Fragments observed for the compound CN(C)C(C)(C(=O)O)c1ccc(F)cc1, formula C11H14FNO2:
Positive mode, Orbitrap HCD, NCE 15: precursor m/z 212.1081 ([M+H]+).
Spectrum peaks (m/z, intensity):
Strong [over 30%]: m/z 46.065 [C2H8N+],167.050 [C9H8FO2+],212.108 [C11H15FNO2+]
Medium [5 to 30%]: m/z 121.045 [C8H6F+]
Weak [up to 5%]: m/z 139.055 [C8H8FO+],149.040 [C9H6FO+]
